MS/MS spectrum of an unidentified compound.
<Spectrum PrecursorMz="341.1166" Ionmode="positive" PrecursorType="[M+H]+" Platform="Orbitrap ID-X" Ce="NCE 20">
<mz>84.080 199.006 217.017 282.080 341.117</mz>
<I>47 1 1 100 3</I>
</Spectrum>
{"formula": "C15H20N2O5S", "smiles": "CNC(=O)C1CCCCN1S(=O)(=O)c1cccc2c1OCCO2"}
